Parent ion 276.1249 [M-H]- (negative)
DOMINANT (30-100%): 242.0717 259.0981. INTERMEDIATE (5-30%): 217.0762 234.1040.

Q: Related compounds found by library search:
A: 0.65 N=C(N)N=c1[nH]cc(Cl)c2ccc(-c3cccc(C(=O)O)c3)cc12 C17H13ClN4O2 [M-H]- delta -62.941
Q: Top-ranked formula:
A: C16H15N5
Q: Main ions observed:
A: 259.0981 C16H11N4-; 242.0717 C16H8N3-; 234.1040 C15H12N3-; 217.0762 C15H9N2-
Q: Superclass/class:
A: Indoles and derivatives / Indoles
Q: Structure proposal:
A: N=C(N)c1ccc(-c2cc3ccc(C(=N)N)cc3[nH]2)cc1
Q: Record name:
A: dapi
Q: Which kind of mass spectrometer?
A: Orbitrap ID-X
Q: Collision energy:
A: 60% (normalized)
